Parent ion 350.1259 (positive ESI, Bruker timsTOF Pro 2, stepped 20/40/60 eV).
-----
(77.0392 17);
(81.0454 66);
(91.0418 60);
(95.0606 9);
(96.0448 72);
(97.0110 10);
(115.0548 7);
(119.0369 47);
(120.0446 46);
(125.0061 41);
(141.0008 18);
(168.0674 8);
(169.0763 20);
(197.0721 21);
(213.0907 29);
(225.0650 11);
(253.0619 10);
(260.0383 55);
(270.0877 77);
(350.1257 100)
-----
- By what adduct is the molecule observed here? [M+H]+
- Based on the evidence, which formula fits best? C18H15N5O3
- Peak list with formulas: 270.0877 C14H12N3O3+, 253.0619 C14H9N2O3+, 225.0650 C13H9N2O2+, 197.0721 C12H9N2O+, 169.0763 C11H9N2+, 81.0454 C4H5N2+
- Structure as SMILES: O=C(NCc1ncc[nH]1)c1cc(-c2ccco2)nc2onc(C3CC3)c12
- Record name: 3-cyclopropyl-6-(furan-2-yl)-N-[(1H-imidazol-2-yl)methyl]-[1,2]oxazolo[5,4-b]pyridine-4-carboxamide
